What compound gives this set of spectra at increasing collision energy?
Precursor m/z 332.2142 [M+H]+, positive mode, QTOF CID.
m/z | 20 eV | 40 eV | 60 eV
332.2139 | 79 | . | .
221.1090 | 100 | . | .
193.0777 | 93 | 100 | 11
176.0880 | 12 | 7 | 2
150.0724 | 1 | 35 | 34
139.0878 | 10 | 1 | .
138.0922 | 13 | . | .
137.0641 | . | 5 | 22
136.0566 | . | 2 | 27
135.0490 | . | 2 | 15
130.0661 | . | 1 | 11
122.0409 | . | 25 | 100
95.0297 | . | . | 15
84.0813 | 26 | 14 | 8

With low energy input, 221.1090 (C12H14FN2O+) is the prominent product ion; with high energy input, 122.0409 (C7H5FN+) is.
formula	C19H26FN3O
smiles	O=C(NCC1(C2CC2)CC1)N1CCC(Nc2ccccc2F)CC1
